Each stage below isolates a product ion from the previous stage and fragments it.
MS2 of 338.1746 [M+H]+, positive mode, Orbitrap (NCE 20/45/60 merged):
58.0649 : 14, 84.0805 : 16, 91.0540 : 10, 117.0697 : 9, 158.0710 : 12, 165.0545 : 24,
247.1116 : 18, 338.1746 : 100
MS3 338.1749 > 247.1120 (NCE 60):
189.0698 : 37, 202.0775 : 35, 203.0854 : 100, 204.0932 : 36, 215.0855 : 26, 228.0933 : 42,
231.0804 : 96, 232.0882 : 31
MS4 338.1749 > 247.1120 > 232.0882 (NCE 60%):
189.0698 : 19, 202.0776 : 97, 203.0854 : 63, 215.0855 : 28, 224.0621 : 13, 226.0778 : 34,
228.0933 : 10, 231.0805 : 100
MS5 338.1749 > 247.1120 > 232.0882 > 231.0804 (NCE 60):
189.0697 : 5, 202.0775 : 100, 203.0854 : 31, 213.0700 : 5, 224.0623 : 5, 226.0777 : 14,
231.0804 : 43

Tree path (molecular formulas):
C21H24NO3+ -(C3H9NO2)-> C18H15O+ -(CH3)-> C17H12O+ -(H)-> C17H11O+
Question: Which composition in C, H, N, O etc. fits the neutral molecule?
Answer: C21H23NO3
Question: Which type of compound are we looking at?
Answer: Benzoxepines / Dibenzoxepines
Question: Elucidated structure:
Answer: CN(C)CCC=C1c2ccccc2COc2ccc(CC(=O)O)cc21
Question: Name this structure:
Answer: Olopatadine
